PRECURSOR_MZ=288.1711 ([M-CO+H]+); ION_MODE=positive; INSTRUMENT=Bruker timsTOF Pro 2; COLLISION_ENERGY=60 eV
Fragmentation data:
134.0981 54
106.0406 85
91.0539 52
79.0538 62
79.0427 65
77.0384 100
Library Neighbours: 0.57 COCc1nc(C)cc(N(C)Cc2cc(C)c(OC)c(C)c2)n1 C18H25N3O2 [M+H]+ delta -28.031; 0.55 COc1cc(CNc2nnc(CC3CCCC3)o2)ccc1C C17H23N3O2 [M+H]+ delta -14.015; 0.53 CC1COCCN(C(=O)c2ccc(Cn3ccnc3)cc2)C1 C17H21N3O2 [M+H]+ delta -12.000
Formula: C17H21N3O3
Smiles: COCCn1ccc(C(=O)NC2CC(C)Oc3ccccc32)n1
Name: 1-(2-methoxyethyl)-N-[(2R,4R)-2-methyl-3,4-dihydro-2H-1-benzopyran-4-yl]-1H-pyrazole-3-carboxamide
